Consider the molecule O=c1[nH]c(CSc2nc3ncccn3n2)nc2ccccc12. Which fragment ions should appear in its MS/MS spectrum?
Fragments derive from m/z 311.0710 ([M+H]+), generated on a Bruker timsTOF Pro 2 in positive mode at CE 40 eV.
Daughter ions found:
major (>30%)	147.056 [C8H7N2O+] 191.028 [C9H7N2OS+]
moderate (5-30%)	120.045 121.051 [C5H5N4+] 130.029 [C8H4NO+] 132.045 160.063 165.023 [C6H5N4S+] 278.092
minor (<5%)	129.046 [C8H5N2+] 161.047
Collision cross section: 166.0
